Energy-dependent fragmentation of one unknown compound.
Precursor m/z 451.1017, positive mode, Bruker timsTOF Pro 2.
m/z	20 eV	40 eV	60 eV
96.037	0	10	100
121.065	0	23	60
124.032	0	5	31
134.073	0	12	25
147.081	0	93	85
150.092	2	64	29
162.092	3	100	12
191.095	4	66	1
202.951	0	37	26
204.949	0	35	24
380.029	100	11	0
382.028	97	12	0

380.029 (C17H16BrFNO3+) rules the low-energy spectrum, and 96.037 (C6H5F+) rules the high-energy one.
1. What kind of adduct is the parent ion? [M+H]+
2. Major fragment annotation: 380.029 C17H16BrFNO3+, 202.951 C7H5BrFO+, 134.073 C9H10O+, 124.032 C7H5FO+, 121.065 C8H9O+, 96.037 C6H5F+
3. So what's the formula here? C21H24BrFN2O3
4. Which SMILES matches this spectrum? COc1ccc(C(CNC(=O)COc2ccc(F)cc2Br)N2CCCC2)cc1
